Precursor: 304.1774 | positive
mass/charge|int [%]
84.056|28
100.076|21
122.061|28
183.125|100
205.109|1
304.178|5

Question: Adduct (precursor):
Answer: [M+H]+
Question: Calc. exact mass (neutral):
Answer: 303.1695
Question: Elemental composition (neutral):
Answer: C15H21N5O2
Question: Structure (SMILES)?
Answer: COC1CC(c2nncn2C)N(C(=O)c2[nH]c(C)cc2C)C1
Question: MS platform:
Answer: Bruker timsTOF Pro 2
Question: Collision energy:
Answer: 20 eV
Question: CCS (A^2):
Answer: 173.8
